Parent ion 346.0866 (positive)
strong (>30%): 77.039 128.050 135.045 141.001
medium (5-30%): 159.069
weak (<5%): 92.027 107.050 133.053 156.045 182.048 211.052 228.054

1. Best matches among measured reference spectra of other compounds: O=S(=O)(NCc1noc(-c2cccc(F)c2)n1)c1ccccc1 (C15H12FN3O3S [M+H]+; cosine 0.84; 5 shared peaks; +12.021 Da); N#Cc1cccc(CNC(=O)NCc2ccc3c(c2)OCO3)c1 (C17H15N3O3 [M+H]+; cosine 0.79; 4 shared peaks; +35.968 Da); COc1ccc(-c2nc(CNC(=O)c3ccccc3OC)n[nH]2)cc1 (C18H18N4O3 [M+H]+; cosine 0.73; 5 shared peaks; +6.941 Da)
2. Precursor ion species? [M+H]+
3. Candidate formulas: C16H15N3O4S (+2.9 ppm), C14H17FNO6P (+4.6 ppm), C19H11F4NO (+4.8 ppm), C17H8FN7O (+5.5 ppm), C9H17F5NO5P (+8.3 ppm); 94 CHNOPSFCl formulas within 10 ppm
4. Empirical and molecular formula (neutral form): C16H15N3O4S
5. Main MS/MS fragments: 141.001 C6H5O2S+, 107.050 C7H7O+, 77.039 C6H5+
6. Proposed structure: COc1ccc(-c2nc(CNS(=O)(=O)c3ccccc3)no2)cc1
7. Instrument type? Bruker timsTOF Pro 2
8. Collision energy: 40 eV
9. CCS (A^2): 177.6
